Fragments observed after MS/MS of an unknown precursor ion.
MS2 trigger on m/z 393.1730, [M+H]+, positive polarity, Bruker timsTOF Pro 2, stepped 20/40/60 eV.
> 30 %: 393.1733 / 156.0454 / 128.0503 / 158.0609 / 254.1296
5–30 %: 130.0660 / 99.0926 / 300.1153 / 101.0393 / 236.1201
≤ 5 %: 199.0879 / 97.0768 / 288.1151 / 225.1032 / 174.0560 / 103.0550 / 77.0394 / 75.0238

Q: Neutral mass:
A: 392.1649
Q: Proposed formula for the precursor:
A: C22H22FN4O2+
Q: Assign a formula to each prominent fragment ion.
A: 236.1201 C12H15FN3O+, 99.0926 C5H11N2+
Q: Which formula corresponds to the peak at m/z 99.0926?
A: C5H11N2+
Q: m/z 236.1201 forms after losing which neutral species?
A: C10H7NO
Q: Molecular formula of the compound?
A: C22H21FN4O2
Q: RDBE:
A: 14
Q: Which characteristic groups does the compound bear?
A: amide, tertiary amine, benzene ring, pyridine, piperazine, aryl fluoride
Q: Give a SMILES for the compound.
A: O=C(CN1CCN(C(=O)c2cnc3ccccc3c2)CC1)Nc1ccc(F)cc1
